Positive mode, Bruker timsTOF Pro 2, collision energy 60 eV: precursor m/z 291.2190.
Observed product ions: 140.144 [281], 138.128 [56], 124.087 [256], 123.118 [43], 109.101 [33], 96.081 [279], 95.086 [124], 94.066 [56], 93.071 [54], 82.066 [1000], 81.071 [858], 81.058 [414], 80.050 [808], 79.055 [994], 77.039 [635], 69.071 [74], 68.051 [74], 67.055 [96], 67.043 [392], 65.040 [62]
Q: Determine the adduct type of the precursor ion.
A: [M+H]+
Q: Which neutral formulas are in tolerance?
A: C15H31ClN2O (-2.6 ppm), C16H26N4O (+3.7 ppm), C13H30N4OS (-8.0 ppm), C15H30O5 (+8.3 ppm), C9H23FN10 (+9.0 ppm); 8 CHNOPSFCl formulas within 10 ppm
Q: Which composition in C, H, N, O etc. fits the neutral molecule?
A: C16H26N4O
Q: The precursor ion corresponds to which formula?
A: C16H27N4O+
Q: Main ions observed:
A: 140.144 C9H18N+, 82.066 C5H8N+, 81.071 C6H9+, 81.058 C5H7N+, 80.050 C5H6N+, 79.055 C6H7+, 77.039 C6H5+, 67.043 C4H5N+
Q: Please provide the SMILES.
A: CC1CCC2(CCN(C(=O)CCCCc3c[nH]nn3)C2)C1
